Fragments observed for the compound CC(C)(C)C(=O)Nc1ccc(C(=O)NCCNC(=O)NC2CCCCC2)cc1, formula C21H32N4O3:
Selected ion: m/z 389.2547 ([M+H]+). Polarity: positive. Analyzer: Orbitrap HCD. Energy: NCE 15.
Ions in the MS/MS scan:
# BIG PEAKS
264.1705 [C14H22N3O2+]
# MID-SIZE PEAKS
100.1115 [C6H14N+] 204.1018 [C12H14NO2+] 247.1440 [C14H19N2O2+] 290.1500 [C15H20N3O3+] 389.2547 [C21H33N4O3+]
